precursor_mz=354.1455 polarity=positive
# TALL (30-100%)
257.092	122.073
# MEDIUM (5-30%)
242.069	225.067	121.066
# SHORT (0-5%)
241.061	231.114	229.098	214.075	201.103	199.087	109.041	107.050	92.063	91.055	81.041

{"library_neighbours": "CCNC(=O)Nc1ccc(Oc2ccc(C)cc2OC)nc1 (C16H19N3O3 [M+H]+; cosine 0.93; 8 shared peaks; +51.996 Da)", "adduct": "[M+H]+", "candidate_formulas": "C19H19N3O4 (+1.9 ppm), C18H24ClNO4 (-3.3 ppm), C13H21F2N3O6 (-4.6 ppm), C17H18F3N3O2 (+8.8 ppm); 64 CHNOPSFCl formulas within 10 ppm", "formula": "C19H19N3O4", "fragments": "257.092 C14H13N2O3+; 225.067 C13H9N2O2+; 121.066 C8H9O+", "groups": "methoxy, urea, benzene ring, pyridine, furan", "smiles": "COc1cc(C)ccc1Oc1ccc(NC(=O)NCc2ccco2)cn1", "instrument": "Bruker timsTOF Pro 2", "collision_energy": "40 eV", "ccs": "191.8"}
